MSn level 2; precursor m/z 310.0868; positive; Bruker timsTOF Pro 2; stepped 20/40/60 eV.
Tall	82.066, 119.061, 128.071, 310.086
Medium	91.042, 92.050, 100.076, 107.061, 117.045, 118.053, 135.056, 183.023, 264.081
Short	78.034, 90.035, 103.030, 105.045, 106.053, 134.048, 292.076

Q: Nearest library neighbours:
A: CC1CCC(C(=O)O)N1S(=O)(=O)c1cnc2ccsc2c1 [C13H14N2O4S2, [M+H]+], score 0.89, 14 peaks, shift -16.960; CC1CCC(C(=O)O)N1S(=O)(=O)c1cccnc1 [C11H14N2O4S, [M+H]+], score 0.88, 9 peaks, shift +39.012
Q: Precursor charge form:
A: [M+H]+
Q: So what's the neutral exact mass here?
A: 309.0783
Q: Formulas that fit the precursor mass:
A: C13H15N3O4S (+3.9 ppm), C15H16ClNO4 (+8.9 ppm), C16H9F2N5 (-10.0 ppm); 58 CHNOPSFCl formulas within 10 ppm
Q: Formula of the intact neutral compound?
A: C13H15N3O4S
Q: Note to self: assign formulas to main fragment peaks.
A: 264.081 C12H14N3O2S+, 128.071 C6H10NO2+, 119.061 C7H7N2+, 118.053 C7H6N2+, 82.066 C5H8N+
Q: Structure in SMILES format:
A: C1(C)CN(S(=O)(=O)c2cnc(C)c(C#N)c2)CC1C(=O)O
